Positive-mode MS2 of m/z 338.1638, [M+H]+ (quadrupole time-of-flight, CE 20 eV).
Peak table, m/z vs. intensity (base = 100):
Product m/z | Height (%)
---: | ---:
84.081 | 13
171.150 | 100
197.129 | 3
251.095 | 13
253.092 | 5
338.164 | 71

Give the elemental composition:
C17H24ClN3O2
Annotation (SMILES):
O=C(NCc1cccc(Cl)c1)N1CCCC1CN1CCOCC1
